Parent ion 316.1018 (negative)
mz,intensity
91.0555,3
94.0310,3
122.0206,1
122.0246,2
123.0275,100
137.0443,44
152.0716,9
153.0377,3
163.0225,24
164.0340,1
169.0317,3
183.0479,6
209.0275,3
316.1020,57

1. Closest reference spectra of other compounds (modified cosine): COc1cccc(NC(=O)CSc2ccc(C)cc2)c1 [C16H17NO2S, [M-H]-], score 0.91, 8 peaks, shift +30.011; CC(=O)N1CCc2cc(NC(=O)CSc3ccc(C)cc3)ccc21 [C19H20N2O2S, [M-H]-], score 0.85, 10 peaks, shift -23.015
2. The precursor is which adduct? [M-H]-
3. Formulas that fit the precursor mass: C17H19NO3S (+1.6 ppm), C17H16FNO4 (+8.6 ppm), C13H21ClN3O2P (+9.7 ppm); 49 CHNOPSFCl formulas within 10 ppm
4. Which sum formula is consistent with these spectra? C17H19NO3S
5. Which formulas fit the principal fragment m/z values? 209.0275 C10H9O3S-; 163.0225 C9H7OS-; 153.0377 C8H9OS-; 152.0716 C8H10NO2-; 137.0443 C8H9S-; 123.0275 C7H7S-
6. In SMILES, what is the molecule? COc1cc(NC(=O)CSc2ccc(C)cc2)cc(OC)c1
7. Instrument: Bruker timsTOF Pro 2
8. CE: 20/40/60 eV combined
9. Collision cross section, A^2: 183.4
